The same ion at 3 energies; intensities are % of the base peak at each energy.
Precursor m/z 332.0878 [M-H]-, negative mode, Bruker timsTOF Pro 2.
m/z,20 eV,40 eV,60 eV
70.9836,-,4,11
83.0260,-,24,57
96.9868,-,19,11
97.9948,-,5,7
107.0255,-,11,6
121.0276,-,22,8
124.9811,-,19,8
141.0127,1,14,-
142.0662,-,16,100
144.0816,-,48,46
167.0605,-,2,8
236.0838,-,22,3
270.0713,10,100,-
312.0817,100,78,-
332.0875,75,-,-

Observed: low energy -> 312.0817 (C16H14N3O2S-) base peak; high energy -> 142.0662 (C10H8N-) base peak.
1. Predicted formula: C16H16FN3O2S
2. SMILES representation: O=C(C)Nc1nc(C(=O)N2CCC(F)(c3ccccc3)C2)cs1
